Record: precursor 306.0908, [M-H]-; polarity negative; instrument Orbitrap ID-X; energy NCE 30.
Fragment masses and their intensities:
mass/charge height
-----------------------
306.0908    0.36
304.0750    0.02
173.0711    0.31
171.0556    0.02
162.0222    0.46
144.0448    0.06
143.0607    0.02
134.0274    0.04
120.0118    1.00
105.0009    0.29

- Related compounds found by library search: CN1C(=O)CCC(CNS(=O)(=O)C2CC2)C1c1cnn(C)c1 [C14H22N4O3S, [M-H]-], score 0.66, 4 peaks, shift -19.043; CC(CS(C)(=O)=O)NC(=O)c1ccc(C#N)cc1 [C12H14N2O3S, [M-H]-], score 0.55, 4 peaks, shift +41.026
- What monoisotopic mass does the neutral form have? 307.0991
- Which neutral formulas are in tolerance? C15H10FN7 (-0.3 ppm), C11H15F2N3O5 (+0.3 ppm), C9H17F4N3O2S (+1.0 ppm), C16H18ClNO3 (+1.8 ppm), C14H17N3O3S (-3.2 ppm); 23 CHNOPSFCl formulas within 5 ppm
- Determine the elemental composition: C14H17N3O3S
- Assigned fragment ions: 173.0711 C10H9N2O-, 162.0222 C5H8NO3S-, 134.0274 C4H8NO2S-, 120.0118 C3H6NO2S-, 105.0009 C3H5O2S-
- Enter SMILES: O=S(=O)(NCC(O)c1ccc(-n2cccn2)cc1)C1CC1
- Molecule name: N-{2-hydroxy-2-[4-(1H-pyrazol-1-yl)phenyl]ethyl}cyclopropanesulfonamide
